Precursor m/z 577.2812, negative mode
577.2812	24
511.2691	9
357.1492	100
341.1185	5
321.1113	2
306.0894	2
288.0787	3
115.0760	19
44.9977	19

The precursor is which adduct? [M+HCOO]-
Formula: C30H41FO7
Fragment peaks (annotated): 511.2691 C30H39O7-; 115.0760 C6H11O2-; 44.9977 CHO2-
Class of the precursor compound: Lipids and lipid-like molecules > Steroids and steroid derivatives > Pregnane steroids
SMILES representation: CC(C)(C)CC(=O)OCC(=O)C12OC(C)(C)OC1CC1C3CCC4=CC(=O)C=CC4(C)C3(F)C(O)CC12C
Any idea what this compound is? Triamcinolone hexacetonide
MS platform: Orbitrap ID-X
Which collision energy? merged NCE 20/30/60
